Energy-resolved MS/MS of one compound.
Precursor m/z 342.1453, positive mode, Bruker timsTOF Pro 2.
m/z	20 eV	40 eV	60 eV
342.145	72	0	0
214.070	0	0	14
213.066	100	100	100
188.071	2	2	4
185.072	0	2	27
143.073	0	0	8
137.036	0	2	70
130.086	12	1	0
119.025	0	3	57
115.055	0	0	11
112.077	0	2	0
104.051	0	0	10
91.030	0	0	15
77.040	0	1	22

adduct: [M+H]+
formula: C18H19N3O4
smiles: O=C(O)C1CCN(C(=O)Nc2ccnc(Oc3ccccc3)c2)CC1
name: 1-[(2-phenoxypyridin-4-yl)carbamoyl]piperidine-4-carboxylic acid
